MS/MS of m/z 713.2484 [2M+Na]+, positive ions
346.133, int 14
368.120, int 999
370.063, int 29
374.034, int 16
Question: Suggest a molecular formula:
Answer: C15H18F3N3O3
Question: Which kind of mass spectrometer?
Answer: Bruker timsTOF Pro 2
Question: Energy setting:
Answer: 20 eV
Question: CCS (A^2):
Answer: 264.4
